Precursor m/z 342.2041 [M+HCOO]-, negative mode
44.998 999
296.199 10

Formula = C15H27N3O3
Smiles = O=C(NCCN1CCOCC1(C)C)C1CCN(C)C(=O)C1
Instrument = Orbitrap ID-X
Collision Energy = NCE 20%
